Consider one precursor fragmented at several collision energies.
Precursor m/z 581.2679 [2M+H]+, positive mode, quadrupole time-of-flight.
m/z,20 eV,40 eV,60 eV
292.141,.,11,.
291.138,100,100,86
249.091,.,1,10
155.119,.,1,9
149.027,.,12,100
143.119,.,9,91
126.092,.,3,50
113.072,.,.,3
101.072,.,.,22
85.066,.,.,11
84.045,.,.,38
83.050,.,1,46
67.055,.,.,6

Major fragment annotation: 149.027 C5H9O3S+; 143.119 C7H15N2O+; 126.092 C7H12NO+; 101.072 C4H9N2O+; 85.066 C5H9O+; 84.045 C4H6NO+; 83.050 C5H7O+. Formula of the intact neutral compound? C12H22N2O4S. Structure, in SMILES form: CC(C)N1CC(NS(=O)(=O)CC2CCOC2)CC1=O.
